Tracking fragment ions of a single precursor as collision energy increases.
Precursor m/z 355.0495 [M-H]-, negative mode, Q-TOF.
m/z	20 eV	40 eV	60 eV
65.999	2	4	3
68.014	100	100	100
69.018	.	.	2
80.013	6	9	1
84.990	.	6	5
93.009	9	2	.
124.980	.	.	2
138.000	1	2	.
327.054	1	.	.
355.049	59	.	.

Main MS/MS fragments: 68.014 C3H2NO-. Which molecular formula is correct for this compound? C14H11F3N4O2S. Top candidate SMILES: CC(Nc1nnc(-c2ccon2)s1)c1ccc(OC(F)(F)F)cc1.
